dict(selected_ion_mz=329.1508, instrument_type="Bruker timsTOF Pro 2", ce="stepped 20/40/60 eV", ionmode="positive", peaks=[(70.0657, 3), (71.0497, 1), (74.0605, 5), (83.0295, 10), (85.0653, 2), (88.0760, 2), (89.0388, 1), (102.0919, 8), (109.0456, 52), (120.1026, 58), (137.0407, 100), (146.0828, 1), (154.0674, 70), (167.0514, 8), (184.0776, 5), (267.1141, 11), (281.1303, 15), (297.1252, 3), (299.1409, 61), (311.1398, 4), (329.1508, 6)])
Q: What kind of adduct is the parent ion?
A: [M+H]+
Q: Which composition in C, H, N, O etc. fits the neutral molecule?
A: C15H21FN2O5
Q: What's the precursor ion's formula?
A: C15H22FN2O5+
Q: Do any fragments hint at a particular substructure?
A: 109.0456 = fluorobenzyl
Q: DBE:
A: 6
Q: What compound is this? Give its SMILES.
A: COCCC(CO)NC(=O)NCc1cc(F)cc2c1OCOC2
Q: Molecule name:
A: 1-[(6-fluoro-2,4-dihydro-1,3-benzodioxin-8-yl)methyl]-3-(1-hydroxy-4-methoxybutan-2-yl)urea
